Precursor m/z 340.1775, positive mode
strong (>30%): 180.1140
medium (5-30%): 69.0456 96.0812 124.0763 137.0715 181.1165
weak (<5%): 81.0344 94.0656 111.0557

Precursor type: [M+H]+. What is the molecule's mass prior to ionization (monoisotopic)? 339.1695. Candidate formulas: C13H24F3N5S (-0.7 ppm), C18H21N5O2 (+2.1 ppm), C15H31ClNO3P (-8.2 ppm); 33 CHNOPSFCl formulas within 10 ppm. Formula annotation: C18H21N5O2. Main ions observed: 180.1140 C9H14N3O+, 137.0715 C7H9N2O+, 124.0763 C7H10NO+, 96.0812 C6H10N+, 69.0456 C3H5N2+. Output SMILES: c1(C#N)ccccc1NC(=O)CCN1CCCC(c2nc(C)no2)C1. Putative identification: N-(2-cyanophenyl)-3-[3-(3-methyl-1,2,4-oxadiazol-5-yl)piperidin-1-yl]propanamide. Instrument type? Bruker timsTOF Pro 2. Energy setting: 40 eV. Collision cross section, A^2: 184.0.
